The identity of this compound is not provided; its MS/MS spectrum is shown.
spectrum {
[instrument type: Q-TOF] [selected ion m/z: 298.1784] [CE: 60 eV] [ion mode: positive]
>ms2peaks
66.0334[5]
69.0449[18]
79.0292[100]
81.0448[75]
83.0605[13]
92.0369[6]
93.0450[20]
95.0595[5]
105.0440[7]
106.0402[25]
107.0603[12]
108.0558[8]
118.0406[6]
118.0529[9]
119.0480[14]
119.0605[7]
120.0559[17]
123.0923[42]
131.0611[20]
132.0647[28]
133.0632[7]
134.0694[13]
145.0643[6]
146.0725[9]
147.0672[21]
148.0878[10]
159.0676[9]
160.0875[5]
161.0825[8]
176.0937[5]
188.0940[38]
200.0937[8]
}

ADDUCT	[M+H]+
PRECURSOR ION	C15H20N7+
FRAGMENTS	123.0923 C7H11N2+; 81.0448 C4H5N2+; 79.0292 C4H3N2+
FORMULA	C15H19N7
SMILES	Cc1ccn(-c2ccc(NCC(C)Cn3cccn3)nn2)n1
